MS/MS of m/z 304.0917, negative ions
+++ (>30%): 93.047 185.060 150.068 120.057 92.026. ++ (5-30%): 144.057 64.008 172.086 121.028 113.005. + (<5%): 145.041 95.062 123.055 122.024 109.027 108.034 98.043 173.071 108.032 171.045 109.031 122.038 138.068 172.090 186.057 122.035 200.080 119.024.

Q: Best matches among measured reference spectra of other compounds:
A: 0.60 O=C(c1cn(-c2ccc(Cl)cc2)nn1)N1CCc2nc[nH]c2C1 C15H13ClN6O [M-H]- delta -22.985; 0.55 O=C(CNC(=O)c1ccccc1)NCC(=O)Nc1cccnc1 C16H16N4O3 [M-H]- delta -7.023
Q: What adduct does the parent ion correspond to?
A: [M-H]-
Q: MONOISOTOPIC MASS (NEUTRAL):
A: 305.0987
Q: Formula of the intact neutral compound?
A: C12H14F3N3O3
Q: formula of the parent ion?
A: C12H13F3N3O3-
Q: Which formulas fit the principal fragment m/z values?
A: 172.086 C10H10N3-; 144.057 C8H6N3-; 120.057 C6H6N3-
Q: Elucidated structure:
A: CCn1cc(C(=O)N2CC(C(=O)O)C(C(F)(F)F)C2)cn1
Q: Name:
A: (3S,4S)-1-(1-ethyl-1H-pyrazole-4-carbonyl)-4-(trifluoromethyl)pyrrolidine-3-carboxylic acid
Q: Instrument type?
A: Bruker timsTOF Pro 2
Q: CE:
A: 40 eV
Q: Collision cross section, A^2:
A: 163.7
